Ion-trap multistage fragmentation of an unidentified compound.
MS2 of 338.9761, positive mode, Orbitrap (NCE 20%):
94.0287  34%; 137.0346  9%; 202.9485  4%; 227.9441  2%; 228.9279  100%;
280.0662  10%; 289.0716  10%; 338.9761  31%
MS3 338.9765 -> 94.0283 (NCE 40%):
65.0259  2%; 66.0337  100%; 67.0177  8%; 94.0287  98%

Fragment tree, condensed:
C14H9Cl2N2O2S+ -(C9H5Cl2NOS)-> C5H4NO+
Adduct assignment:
[M+H]+
Candidate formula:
C14H8Cl2N2O2S
Any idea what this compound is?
3,4-dichloro-N'-(3-furylmethylene)-1-benzothiophene-2-carbohydrazide
Write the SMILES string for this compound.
O=C(NN=Cc1ccoc1)c1sc2cccc(Cl)c2c1Cl
